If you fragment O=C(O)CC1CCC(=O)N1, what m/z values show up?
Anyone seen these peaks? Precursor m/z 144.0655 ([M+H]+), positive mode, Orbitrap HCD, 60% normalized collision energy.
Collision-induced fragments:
ABUNDANT: m/z 56.0492, 84.0440
LESS ABUNDANT: m/z 41.0384, 44.0129
LOW ABUNDANCE: m/z 55.0540
